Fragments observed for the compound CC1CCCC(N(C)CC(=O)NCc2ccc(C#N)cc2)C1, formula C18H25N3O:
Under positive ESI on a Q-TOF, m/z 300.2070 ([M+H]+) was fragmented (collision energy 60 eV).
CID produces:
BIG PEAKS (> 30 %): 116.050 | MID-SIZE PEAKS (5–30 %): 89.039	130.064	97.103	69.070	84.082 | SMALL PEAKS (≤ 5 %): 131.062
CCS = 183.7
